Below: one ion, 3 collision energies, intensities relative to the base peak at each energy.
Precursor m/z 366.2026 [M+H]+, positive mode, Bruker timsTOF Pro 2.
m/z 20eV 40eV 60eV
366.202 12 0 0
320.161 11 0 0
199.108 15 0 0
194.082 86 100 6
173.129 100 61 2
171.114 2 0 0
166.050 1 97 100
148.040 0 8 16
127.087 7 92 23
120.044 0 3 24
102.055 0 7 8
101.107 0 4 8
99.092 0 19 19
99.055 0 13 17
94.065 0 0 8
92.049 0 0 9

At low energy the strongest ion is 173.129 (C8H17N2O2+), but at high energy 166.050 (C8H8NO3+) outgrows it.
- Propose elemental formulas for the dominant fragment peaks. 320.161 C16H22N3O4+, 199.108 C9H15N2O3+, 194.082 C10H12NO3+, 173.129 C8H17N2O2+, 166.050 C8H8NO3+, 148.040 C8H6NO2+, 127.087 C6H11N2O+, 120.044 C7H6NO+
- Candidate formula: C18H27N3O5
- SMILES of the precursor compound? CCOC(=O)c1c(C)[nH]c(C(=O)N2CCCN(C(=O)OCC)CC2)c1C
